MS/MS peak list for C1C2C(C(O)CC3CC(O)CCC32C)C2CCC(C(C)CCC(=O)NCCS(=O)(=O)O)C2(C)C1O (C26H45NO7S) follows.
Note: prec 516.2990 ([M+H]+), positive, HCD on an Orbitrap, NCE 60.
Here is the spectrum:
81.0695 ... 17
95.0851 ... 16
105.0695 ... 17
107.0852 ... 18
119.0852 ... 17
126.0215 ... 100
145.1009 ... 19
157.1008 ... 23
159.1165 ... 19
185.1324 ... 18
199.1480 ... 23
209.1326 ... 30
